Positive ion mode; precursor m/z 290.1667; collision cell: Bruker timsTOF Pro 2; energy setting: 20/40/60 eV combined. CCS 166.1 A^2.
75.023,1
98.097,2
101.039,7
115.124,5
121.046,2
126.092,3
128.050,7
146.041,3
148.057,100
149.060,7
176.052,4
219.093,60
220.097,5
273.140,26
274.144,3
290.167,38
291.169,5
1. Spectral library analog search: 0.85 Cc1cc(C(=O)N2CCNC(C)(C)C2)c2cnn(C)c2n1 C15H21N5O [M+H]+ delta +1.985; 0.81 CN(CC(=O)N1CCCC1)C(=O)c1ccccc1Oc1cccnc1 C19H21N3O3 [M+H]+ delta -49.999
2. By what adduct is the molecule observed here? [M+H]+
3. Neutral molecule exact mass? 289.1590
4. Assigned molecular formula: C16H20FN3O
5. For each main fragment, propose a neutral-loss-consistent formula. 273.140 C16H18FN2O+; 219.093 C12H12FN2O+; 148.057 C9H7FN+; 115.124 C6H15N2+; 101.039 C8H5+
6. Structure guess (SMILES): CC1(C)CNCCN1C(=O)Cc1c[nH]c2cc(F)ccc12
7. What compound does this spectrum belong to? 1-(2,2-dimethylpiperazin-1-yl)-2-(6-fluoro-1H-indol-3-yl)ethan-1-one
